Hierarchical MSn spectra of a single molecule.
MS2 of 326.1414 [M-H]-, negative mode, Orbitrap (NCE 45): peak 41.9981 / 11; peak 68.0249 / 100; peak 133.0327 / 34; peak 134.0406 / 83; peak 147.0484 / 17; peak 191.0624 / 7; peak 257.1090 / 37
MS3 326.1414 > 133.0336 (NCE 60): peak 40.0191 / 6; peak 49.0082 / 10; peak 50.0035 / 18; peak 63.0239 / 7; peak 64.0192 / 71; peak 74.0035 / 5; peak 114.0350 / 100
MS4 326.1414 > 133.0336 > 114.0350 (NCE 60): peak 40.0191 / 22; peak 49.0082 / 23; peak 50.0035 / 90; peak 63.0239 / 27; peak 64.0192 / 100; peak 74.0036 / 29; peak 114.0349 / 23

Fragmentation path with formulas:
C17H17FN5O- -(C9H13N4O)-> C8H4FN- -(F)-> C8H4N-
- Give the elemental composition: C17H18FN5O
- Which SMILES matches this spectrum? O=C(c1cc2cc(F)ccc2[nH]1)N1CCCC(Cn2ccnn2)C1
